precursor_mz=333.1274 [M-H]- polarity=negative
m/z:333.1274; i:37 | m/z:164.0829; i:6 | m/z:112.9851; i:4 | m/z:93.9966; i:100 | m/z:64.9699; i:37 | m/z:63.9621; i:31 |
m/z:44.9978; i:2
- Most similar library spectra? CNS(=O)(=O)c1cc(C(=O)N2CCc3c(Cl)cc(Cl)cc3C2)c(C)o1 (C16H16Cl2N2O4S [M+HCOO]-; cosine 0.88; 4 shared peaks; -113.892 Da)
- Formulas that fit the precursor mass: C17H22N2O3S (-1.3 ppm), C17H19F5O (-2.8 ppm), C7H18ClF3N10 (-2.9 ppm), C13H25ClF2O5 (-3.5 ppm); 33 CHNOPSFCl formulas within 5 ppm
- Molecular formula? C17H22N2O3S
- Annotation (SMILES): CNS(=O)(=O)C1CCN(C(=O)c2ccc3c(c2)CCC=C3)CC1
- MS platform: Orbitrap ID-X
- Which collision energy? NCE 20/30/60 merged
